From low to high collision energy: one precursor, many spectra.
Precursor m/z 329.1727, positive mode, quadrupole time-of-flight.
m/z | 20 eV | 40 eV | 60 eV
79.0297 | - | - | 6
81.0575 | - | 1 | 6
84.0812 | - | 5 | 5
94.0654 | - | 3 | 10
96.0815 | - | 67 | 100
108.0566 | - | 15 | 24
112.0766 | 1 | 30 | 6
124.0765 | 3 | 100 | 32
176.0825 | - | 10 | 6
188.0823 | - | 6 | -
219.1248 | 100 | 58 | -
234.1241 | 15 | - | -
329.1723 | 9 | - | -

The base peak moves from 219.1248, C11H15N4O+, at the lowest energy to 96.0815, C6H10N+, at the highest.
Q: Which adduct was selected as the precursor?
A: [M+H]+
Q: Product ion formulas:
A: 234.1241 C12H16N3O2+, 219.1248 C11H15N4O+, 124.0765 C7H10NO+, 112.0766 C6H10NO+, 108.0566 C5H6N3+, 96.0815 C6H10N+, 94.0654 C6H8N+
Q: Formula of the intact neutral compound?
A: C16H20N6O2
Q: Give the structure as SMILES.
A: O=C(Nc1ncccn1)C1CCN(Cc2nc(C3CC3)no2)CC1
